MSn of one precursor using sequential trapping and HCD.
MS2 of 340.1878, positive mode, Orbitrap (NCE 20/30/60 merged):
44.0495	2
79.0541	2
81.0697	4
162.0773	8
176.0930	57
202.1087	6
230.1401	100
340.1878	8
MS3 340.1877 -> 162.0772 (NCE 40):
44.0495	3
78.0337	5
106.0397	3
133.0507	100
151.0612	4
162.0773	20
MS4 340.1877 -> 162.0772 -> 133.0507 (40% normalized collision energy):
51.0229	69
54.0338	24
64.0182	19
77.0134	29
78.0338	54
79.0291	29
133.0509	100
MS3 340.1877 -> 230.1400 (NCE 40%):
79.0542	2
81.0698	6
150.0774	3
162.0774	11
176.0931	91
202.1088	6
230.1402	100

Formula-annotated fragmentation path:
C17H22N7O+ -(C10H14N2O)-> C7H8N5+ -(CH3N)-> C6H5N4+
C17H22N7O+ -(C5H6N2O)-> C12H16N5+
Adduct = [M+H]+
Formula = C17H21N7O
Smiles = Cc1cnc(OCC2CCCN(c3ncnc4c3cnn4C)C2)nc1
